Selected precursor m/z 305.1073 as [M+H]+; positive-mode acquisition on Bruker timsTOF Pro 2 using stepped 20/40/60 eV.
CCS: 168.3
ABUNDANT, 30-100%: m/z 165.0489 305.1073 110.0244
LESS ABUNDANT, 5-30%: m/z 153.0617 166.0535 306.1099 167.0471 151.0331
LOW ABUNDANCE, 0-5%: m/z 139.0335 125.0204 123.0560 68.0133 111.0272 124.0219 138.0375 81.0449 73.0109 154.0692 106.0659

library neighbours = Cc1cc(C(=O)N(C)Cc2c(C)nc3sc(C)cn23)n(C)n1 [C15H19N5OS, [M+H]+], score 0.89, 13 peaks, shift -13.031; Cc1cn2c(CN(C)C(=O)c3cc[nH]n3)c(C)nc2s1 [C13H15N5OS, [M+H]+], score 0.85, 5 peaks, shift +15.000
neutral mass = 304.0994
candidate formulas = C10H19ClF2N2O4 (-0.4 ppm), C14H13F5N2 (+0.4 ppm), C14H16N4O2S (+2.1 ppm), C10H21FO7S (+2.7 ppm), C17H18FO2P (-9.3 ppm); 51 CHNOPSFCl formulas within 10 ppm
formula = C14H16N4O2S
precursor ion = C14H17N4O2S+
smiles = n1coc(C)c1C(=O)N(C)Cc1c(C)nc2sc(C)cn12
name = N-({2,6-dimethylimidazo[2,1-b][1,3]thiazol-5-yl}methyl)-N,5-dimethyl-1,3-oxazole-4-carboxamide
